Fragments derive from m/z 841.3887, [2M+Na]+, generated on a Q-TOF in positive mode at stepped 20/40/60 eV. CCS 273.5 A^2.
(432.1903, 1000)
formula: C23H27N3O4
precursor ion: C46H54N6NaO8+
fragments: 432.1903 C23H27N3NaO4+
